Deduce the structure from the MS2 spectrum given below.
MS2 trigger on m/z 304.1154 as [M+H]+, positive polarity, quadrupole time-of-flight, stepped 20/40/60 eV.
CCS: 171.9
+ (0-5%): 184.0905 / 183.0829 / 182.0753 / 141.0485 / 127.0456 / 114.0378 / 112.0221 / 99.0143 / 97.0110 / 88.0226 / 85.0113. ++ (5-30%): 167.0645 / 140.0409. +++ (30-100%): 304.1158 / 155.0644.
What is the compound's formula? C12H21N3O2S2. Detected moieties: aniline nitrogen, sulfonamide, thiazole. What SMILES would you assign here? CCCCS(=O)(=O)N1CCc2nc(N(C)C)sc2C1. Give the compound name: 5-(butane-1-sulfonyl)-N,N-dimethyl-4H,5H,6H,7H-[1,3]thiazolo[5,4-c]pyridin-2-amine.
